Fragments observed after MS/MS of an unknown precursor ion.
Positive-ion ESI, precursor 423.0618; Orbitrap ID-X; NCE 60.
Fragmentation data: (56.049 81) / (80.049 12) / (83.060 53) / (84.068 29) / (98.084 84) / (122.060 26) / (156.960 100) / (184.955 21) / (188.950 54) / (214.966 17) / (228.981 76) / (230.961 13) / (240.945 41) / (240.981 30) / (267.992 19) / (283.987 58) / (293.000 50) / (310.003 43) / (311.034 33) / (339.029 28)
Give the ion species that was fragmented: [M+H]+. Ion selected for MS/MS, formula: C18H17Cl2N4O4+. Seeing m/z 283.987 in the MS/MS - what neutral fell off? C6H9N3O. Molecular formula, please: C18H16Cl2N4O4. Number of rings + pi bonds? 12. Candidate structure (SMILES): Cc1nonc1CN1CCN(C(=O)c2cc(=O)c3cc(Cl)cc(Cl)c3o2)CC1.
